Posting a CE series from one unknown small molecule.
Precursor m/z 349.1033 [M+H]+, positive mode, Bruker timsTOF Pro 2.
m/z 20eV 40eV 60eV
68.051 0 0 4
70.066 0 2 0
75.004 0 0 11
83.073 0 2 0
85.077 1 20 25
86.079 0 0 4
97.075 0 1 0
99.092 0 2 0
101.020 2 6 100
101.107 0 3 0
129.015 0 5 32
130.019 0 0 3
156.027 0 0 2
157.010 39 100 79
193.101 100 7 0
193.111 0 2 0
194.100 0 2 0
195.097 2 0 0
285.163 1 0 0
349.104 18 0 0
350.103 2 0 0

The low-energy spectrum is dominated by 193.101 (C7H17N2O2S+), the high-energy spectrum by 101.020 (C5H3F2+).
{"formula": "C14H18F2N2O4S", "smiles": "CCS(=O)(=O)N1CCN(C(=O)c2cc(F)cc(F)c2O)C(C)C1"}
